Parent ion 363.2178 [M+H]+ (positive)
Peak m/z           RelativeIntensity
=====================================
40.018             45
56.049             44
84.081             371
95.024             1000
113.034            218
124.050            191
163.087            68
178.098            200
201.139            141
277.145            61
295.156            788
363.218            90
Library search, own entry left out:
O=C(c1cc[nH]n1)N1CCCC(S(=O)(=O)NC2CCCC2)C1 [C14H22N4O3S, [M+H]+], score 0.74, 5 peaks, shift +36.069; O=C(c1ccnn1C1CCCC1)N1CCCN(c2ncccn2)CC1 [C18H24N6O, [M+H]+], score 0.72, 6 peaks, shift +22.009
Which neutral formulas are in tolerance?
C22H26N4O (-0.4 ppm), C12H24F2N10O (+0.7 ppm), C14H28ClFN8 (-1.2 ppm), C16H31ClF4N2 (-1.8 ppm), C9H25F3N10O2 (-2.4 ppm); 19 CHNOPSFCl formulas within 5 ppm
Formula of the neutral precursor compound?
C22H26N4O
Formula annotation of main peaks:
295.156 C17H19N4O+; 95.024 C4H3N2O+; 84.081 C5H10N+
Characteristic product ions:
84.081 = tetrahydropyridinium (piperidine type)
Rings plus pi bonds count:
12
Top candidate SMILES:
c1ccc2c(C3CCN(C(=O)c4ccnn4C4CCCC4)CC3)c[nH]c2c1
Instrument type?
Orbitrap ID-X, MSn scans merged into one pseudo-MS2
Which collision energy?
stepped or merged NCE 20/30/40/60
